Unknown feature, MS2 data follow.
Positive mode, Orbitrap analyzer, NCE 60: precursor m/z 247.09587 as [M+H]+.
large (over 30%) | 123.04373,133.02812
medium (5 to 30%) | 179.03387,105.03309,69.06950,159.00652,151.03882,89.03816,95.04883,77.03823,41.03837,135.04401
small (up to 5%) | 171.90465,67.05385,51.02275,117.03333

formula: C14H14O4
name: Prenyletin
smiles: c1cc(=O)oc2cc(OCC=C(C)C)c(O)cc12
reported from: Pterocaulon polystachyum, Haplopappus multifolius, Bupleurum fruticosum, Viguiera robusta and 1 more
